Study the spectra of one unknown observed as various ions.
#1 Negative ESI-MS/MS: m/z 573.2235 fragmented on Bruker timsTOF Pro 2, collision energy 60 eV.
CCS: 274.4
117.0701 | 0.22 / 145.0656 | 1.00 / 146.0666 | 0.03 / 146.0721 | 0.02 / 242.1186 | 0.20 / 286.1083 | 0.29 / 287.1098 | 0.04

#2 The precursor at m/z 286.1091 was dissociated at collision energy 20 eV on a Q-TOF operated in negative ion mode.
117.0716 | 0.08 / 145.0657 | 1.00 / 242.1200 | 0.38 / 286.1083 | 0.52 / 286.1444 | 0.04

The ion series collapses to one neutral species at 287.1154 from 573.2235 as [2M-H]-, 287.1164 from 286.1091 as [M-H]-.
What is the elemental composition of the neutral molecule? C16H17NO4. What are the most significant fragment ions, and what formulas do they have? from the [M-H]- precursor, 242.1200 C15H16NO2-; 145.0657 C10H9O-; 117.0716 C9H9-. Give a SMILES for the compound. Cc1c(C(=O)N2CCC(C(=O)O)C2)oc2c(C)cccc12. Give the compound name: 1-(3,7-dimethyl-1-benzofuran-2-carbonyl)pyrrolidine-3-carboxylic acid.
